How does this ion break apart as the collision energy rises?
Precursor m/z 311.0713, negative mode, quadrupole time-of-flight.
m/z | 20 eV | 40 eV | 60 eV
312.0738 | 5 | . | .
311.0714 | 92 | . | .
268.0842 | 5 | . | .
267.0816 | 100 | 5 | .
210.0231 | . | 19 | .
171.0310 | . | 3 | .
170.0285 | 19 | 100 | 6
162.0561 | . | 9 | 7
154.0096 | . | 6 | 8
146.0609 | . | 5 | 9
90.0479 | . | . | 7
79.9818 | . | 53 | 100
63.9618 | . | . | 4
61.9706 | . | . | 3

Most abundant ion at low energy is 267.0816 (C12H15N2O3S-); at high energy it is 79.9818 (H2NO2S-).
Precursor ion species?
[M-H]-
Assigned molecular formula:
C13H16N2O5S
What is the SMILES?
Cc1cc(C(=O)N2CCC(C(=O)O)C2)ccc1S(N)(=O)=O
Best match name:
1-(3-methyl-4-sulfamoylbenzoyl)pyrrolidine-3-carboxylic acid
